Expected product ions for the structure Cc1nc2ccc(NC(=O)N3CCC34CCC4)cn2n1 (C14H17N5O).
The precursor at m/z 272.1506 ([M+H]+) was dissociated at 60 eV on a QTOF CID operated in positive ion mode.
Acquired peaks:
• 76.019 (0.05) <C5H2N+>
• 79.030 (0.13) <C4H3N2+>
• 91.030 (0.17) <C5H3N2+>
• 106.041 (0.38)
• 107.025 (0.37)
• 119.025 (0.47)
• 132.056 (0.04) <C7H6N3+>
• 134.036 (0.25)
• 137.035 (0.04)
• 148.051 (0.04)
• 160.039 (0.04) <C7H4N4O+>
• 175.062 (1.00) <C8H7N4O+>
CCS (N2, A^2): 169.2
